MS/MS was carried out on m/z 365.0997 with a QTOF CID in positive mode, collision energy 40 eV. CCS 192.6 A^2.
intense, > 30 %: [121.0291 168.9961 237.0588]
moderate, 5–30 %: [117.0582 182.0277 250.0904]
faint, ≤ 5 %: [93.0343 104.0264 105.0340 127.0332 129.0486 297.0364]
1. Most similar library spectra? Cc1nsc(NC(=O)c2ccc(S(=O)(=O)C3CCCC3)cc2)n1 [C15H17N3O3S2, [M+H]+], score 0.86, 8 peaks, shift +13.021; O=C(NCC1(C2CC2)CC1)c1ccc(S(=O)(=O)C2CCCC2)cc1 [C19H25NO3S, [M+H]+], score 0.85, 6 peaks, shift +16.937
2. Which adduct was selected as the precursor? [M+H]+
3. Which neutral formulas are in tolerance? C17H20N2O3S2 (+2.4 ppm), C15H17N4O5P (-3.4 ppm), C17H15ClF2N4O (+6.0 ppm); 136 CHNOPSFCl formulas within 10 ppm
4. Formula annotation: C17H20N2O3S2
5. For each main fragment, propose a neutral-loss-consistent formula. 237.0588 C12H13O3S+; 182.0277 C8H8NO2S+; 168.9961 C7H5O3S+
6. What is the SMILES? O=S(=O)(c1ccc(C(=O)N(C)c2nc(C)cs2)cc1)C1CCCC1
